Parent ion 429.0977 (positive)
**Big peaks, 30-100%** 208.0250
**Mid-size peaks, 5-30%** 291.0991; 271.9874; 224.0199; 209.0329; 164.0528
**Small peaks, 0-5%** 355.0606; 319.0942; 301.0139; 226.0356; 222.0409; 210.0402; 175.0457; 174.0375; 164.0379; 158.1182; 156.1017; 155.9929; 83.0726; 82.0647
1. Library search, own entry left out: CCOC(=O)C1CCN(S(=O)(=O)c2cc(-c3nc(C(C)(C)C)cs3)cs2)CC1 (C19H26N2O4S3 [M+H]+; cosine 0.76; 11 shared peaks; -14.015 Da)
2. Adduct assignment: [M+H]+
3. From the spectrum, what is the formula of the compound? C18H24N2O4S3
4. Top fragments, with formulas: 271.9874 C10H10NO2S3+, 224.0199 C10H10NOS2+, 209.0329 C10H11NS2+, 208.0250 C10H10NS2+, 82.0647 C5H8N+
5. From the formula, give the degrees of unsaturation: 8
6. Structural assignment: CCOC(=O)C1CCCN(S(=O)(=O)c2cc(-c3nc(C)c(C)s3)sc2C)C1
7. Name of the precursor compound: ETHYL 1-{[5-(4,5-DIMETHYL-1,3-THIAZOL-2-YL)-2-METHYLTHIOPHEN-3-YL]SULFONYL}PIPERIDINE-3-CARBOXYLATE
8. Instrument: Orbitrap ID-X
9. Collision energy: 45% (normalized)
